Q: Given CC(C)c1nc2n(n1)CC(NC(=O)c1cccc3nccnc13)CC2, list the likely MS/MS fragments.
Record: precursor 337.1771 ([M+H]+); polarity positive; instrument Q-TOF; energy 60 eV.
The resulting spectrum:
large (above 30% of base peak): 157.0424 129.0450 [C8H5N2+]
medium (5-30%): 164.1187 [C9H14N3+] 156.0563 [C9H6N3+] 148.0874 [C8H10N3+] 138.1029 [C7H12N3+] 125.0951 110.0716 [C5H8N3+] 102.0343
small (below 5%): 166.0984 152.1186 [C8H14N3+] 147.0557 122.0715 [C6H8N3+] 95.0606 [C5H7N2+] 78.0342 [C5H4N+]
